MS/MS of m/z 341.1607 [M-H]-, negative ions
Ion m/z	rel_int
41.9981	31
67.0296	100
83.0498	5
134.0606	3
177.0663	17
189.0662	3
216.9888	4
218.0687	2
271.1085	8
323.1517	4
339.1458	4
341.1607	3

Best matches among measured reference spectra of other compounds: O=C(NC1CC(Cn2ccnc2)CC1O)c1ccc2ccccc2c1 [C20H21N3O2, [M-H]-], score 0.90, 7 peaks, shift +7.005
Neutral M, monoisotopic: 342.1692
Chemical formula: C18H22N4O3
Identify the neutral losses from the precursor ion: H2O (water) to 323.1517
Any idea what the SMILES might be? c1ccn(CC2CC(O)C(NC(=O)c3cnc4c(c3)CCCO4)C2)n1
Which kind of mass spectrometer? Orbitrap ID-X
Collision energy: NCE 45%
